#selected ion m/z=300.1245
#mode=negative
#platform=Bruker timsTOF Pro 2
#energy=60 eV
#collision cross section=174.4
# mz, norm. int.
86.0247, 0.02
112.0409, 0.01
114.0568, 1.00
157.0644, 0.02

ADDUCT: [M-H]-
FORMULA: C17H19NO4
FRAGMENTS: 114.0568 C5H8NO2-
SMILES: O=C(Cc1c(CC)oc2ccccc12)N1CCCC1C(=O)O
NAME: 1-[2-(2-ethyl-1-benzofuran-3-yl)acetyl]pyrrolidine-2-carboxylic acid
